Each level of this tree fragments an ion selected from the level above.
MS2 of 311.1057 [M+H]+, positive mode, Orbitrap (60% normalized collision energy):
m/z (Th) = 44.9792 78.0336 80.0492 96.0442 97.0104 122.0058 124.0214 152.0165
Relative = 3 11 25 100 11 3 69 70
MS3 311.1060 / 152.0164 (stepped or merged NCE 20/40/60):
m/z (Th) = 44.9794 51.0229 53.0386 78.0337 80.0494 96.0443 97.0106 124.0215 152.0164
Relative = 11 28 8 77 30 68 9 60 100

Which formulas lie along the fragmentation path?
C14H19N2O4S+, minus C7H13NO3 gives C7H6NOS+
Formula	C14H18N2O4S
Smiles	COC(=O)C1CC(OC)CN1C(=O)c1cccnc1SC
